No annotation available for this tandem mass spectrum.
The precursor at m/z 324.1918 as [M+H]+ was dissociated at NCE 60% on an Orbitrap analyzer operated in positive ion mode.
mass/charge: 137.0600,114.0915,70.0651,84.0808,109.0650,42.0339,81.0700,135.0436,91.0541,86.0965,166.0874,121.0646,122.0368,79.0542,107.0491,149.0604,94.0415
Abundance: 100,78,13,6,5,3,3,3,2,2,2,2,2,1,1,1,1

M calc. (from [M+H]+): 324.1918 - 1.0073 = 323.1845 Da
12 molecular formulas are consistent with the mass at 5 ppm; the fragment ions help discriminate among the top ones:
C16H25N3O4 +0.1 ppm, 99%
C9H25N9O2S -2.1 ppm, 51%
C10H26N7O3P +3.2 ppm, 53%
C9H22FN9O3 +4.8 ppm, 52%
Since C16H25N3O4 explains more fragment intensity than any rival, it was chosen (+0.1 ppm, RDBE 6).
Fragment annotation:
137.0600 C8H9O2+, loss of C8H17N3O2
114.0915 C6H12NO+, loss of C10H14N2O3
109.0650 C7H9O+, loss of C9H17N3O3
84.0808 C5H10N+, loss of C11H16N2O4
70.0651 C4H8N+, loss of C12H18N2O4
42.0339 C2H4N+, loss of C14H22N2O4
Fragment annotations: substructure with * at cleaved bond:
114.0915 *CCN1CCOCC1
109.0650 *c1cccc(OC)c1*
Confirmed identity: 2-[2-methoxy-6-({[2-(morpholin-4-yl)ethyl]amino}methyl)phenoxy]acetamide, C16H25N3O4, COc1cccc(CNCCN2CCOCC2)c1OCC(N)=O
